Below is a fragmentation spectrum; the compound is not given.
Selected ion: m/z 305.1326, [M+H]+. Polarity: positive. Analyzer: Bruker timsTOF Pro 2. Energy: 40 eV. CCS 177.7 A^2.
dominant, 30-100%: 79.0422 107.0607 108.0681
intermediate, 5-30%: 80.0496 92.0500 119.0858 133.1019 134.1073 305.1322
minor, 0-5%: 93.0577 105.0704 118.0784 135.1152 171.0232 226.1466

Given [M+H]+, one obtains M = 305.1326 - 1.0073 = 304.1253 Da.
Taking C16H20N2O2S from the 42 candidates at 10 ppm (+2.5 ppm error, RDBE 8).
Interpretation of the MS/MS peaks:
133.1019 C10H13+, loss of C6H8N2O2S
108.0681 C6H8N2+, loss of C10H13O2S
107.0607 C6H7N2+, loss of C10H14O2S
80.0496 C5H6N+, loss of C11H15NO2S
79.0422 C5H5N+, loss of C11H16NO2S
Assign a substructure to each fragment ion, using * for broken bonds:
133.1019 *c1cc(C)c(C)c(C)c1C
108.0681 *NCc1cccnc1
107.0607 *NCc1cccnc1
80.0496 *c1cccnc1
The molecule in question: (3-pyridylmethyl)[(2,3,4,5-tetramethylphenyl)sulfonyl]amine (C16H20N2O2S), SMILES Cc1cc(S(=O)(=O)NCc2cccnc2)c(C)c(C)c1C.
